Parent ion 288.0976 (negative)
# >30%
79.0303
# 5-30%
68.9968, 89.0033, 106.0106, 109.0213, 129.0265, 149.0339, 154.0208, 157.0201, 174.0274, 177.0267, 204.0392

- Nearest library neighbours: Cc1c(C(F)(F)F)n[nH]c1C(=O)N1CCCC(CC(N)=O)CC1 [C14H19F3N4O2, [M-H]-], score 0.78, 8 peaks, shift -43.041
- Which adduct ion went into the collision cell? [M-H]-
- Identify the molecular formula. C14H15N3O4
- Top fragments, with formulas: 79.0303 C4H3N2-
- Compound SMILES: Cc1nc(C(C)(C)NC(=O)c2ccc(C(=O)O)cc2)no1
- What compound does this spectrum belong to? 4-{[2-(5-methyl-1,2,4-oxadiazol-3-yl)propan-2-yl]carbamoyl}benzoic acid
- Which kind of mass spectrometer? Bruker timsTOF Pro 2
- Energy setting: 60 eV
- Collision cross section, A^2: 164.3
